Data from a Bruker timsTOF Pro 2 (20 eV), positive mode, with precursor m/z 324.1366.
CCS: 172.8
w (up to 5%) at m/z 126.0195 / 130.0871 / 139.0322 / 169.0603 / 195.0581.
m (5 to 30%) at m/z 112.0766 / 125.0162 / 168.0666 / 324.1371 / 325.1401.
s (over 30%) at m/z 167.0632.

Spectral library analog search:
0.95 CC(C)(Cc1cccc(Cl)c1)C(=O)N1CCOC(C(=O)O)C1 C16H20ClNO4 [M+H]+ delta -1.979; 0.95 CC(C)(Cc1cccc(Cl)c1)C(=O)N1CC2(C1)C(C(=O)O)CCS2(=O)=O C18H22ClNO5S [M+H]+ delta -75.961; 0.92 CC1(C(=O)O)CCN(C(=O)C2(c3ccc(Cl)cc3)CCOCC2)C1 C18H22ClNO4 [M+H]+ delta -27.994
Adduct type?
[M+H]+
Which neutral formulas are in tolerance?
C10H21F4N3O2S (+0.8 ppm), C18H17F4N (-1.2 ppm), C17H22ClNO3 (+1.6 ppm), C16H19F2N3S (+7.9 ppm), C20H18FNO2 (-8.8 ppm); 43 CHNOPSFCl formulas within 10 ppm
Molecular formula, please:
C17H22ClNO3
Any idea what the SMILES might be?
CC(C)(Cc1cccc(Cl)c1)C(=O)N1CCC(C(=O)O)CC1
